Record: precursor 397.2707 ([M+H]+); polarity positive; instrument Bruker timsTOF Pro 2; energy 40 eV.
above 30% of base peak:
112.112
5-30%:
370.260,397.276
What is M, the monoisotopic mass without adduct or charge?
396.2638
Proposed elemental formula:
C22H32N6O
Parent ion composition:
C22H33N6O+
Main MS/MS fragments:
370.260 C21H32N5O+; 112.112 C7H14N+
Enter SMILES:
CN1CCN(CC2(C)CCN(C(=O)Cc3ccc(-n4cnnc4)cc3)CC2)CC1
